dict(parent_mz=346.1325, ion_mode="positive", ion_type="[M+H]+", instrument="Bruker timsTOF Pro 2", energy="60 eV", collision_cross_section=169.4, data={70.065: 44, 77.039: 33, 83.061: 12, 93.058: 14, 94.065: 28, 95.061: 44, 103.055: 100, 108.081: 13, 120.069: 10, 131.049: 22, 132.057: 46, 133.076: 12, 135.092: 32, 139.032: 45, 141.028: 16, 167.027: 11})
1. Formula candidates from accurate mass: C14H21FN3O4P (-0.4 ppm), C18H20ClN3O2 (+2.4 ppm), C24H15N3 (-4.0 ppm), C13H18ClF2N7 (-8.1 ppm); 65 CHNOPSFCl formulas within 10 ppm
2. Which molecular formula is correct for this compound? C18H20ClN3O2
3. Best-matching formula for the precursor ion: C18H21ClN3O2+
4. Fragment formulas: 139.032 C8H8Cl+, 103.055 C8H7+, 95.061 C5H7N2+, 77.039 C6H5+, 70.065 C4H8N+
5. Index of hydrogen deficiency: 10
6. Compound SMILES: Cn1cc(C2CCCN2C(=O)C2COc3ccc(Cl)cc3C2)cn1
7. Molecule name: 4-[1-(6-chloro-3,4-dihydro-2H-1-benzopyran-3-carbonyl)pyrrolidin-2-yl]-1-methyl-1H-pyrazole
